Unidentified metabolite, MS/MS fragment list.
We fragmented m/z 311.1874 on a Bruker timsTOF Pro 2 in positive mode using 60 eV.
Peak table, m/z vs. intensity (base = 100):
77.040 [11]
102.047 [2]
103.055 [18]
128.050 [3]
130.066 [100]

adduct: [M+H]+
formula: C18H22N4O
smiles: OC1CC(Cn2cccn2)CC1NCc1cccc2cc[nH]c12
name: rac-(1R,2R)-2-{[(1H-indol-7-yl)methyl]amino}-4-[(1H-pyrazol-1-yl)methyl]cyclopentan-1-ol
